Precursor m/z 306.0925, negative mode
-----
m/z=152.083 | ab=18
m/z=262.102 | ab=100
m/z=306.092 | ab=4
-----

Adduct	[M-H]-
Candidate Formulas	C14H17N3O3S (+2.3 ppm), C8H20Cl2FN5O2 (+6.4 ppm), C7H20ClFN5O3P (+7.0 ppm); 45 CHNOPSFCl formulas within 10 ppm
Formula	C14H17N3O3S
Fragments	262.102 C13H16N3OS-; 152.083 C7H10N3O-
Name	5-methyl-4-{[3-(5-methyl-1,2,4-oxadiazol-3-yl)pyrrolidin-1-yl]methyl}thiophene-2-carboxylic acid
Smiles	Cc1nc(C2CCN(Cc3cc(C(=O)O)sc3C)C2)no1
Instrument	Bruker timsTOF Pro 2
Collision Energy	20 eV
Ccs	170.7
